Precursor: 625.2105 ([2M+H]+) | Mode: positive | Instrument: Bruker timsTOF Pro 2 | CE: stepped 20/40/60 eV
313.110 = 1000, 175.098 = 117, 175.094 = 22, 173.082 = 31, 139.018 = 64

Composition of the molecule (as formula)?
C16H13FN4O2
Formula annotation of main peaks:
313.110 C16H14FN4O2+, 173.082 C9H9N4+, 139.018 C7H4FO2+
Ring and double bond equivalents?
12
What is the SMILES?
Cn1cnc(-c2ccc(NC(=O)c3ccc(O)cc3F)cc2)n1
